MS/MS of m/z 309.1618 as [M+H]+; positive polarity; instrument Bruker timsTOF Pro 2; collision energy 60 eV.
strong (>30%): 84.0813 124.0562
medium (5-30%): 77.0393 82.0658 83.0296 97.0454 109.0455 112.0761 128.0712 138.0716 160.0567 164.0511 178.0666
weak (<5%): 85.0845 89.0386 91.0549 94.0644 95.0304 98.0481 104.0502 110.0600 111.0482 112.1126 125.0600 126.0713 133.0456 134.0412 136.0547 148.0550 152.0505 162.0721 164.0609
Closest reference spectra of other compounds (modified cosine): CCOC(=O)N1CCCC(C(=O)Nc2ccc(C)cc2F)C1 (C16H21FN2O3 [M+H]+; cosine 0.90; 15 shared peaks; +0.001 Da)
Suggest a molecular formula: C16H21FN2O3
Fragment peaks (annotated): 160.0567 C10H7FN+, 138.0716 C8H9FN+, 128.0712 C6H10NO2+, 124.0562 C7H7FN+, 112.0761 C6H10NO+, 109.0455 C7H6F+, 97.0454 C6H6F+, 84.0813 C5H10N+
Any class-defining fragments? 109.0455 = fluorobenzyl, 84.0813 = tetrahydropyridinium (piperidine type)
Name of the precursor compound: ethyl 3-[(3-fluoro-4-methylphenyl)carbamoyl]piperidine-1-carboxylate
Structure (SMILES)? CCOC(=O)N1CCCC(C(=O)Nc2ccc(C)c(F)c2)C1
